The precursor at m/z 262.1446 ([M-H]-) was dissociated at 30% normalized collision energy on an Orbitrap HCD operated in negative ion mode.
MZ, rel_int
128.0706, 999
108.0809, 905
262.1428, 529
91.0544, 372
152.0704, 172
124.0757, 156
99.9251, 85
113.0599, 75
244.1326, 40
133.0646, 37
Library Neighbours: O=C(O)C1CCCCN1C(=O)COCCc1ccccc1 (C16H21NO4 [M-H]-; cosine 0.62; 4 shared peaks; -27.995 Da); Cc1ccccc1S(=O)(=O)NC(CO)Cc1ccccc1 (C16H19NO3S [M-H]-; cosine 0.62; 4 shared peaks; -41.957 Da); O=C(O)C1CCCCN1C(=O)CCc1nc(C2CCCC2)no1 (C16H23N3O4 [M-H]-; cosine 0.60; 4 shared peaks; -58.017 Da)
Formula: C15H21NO3
Precursor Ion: C15H20NO3-
Smiles: O=C(O)C1(NC(CO)Cc2ccccc2)CCCC1
